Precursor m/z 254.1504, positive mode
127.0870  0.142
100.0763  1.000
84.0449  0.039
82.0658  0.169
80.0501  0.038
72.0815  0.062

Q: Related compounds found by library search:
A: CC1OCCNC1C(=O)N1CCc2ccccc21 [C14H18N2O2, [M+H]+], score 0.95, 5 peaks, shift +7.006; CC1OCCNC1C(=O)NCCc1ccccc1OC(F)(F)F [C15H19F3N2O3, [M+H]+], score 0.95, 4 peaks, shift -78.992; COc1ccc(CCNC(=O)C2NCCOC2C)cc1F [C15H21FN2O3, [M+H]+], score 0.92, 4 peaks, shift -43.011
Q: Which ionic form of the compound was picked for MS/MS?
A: [M+H]+
Q: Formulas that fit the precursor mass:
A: C12H19N3O3 (+1.9 ppm), C11H24ClNO3 (-5.3 ppm), C10H16FN7 (-7.9 ppm); 9 CHNOPSFCl formulas within 10 ppm
Q: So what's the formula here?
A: C12H19N3O3
Q: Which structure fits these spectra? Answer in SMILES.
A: Cc1cc(CN(C)C(=O)C2NCCOC2C)no1
Q: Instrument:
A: Bruker timsTOF Pro 2
Q: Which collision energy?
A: 40 eV
Q: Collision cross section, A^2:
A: 155.6
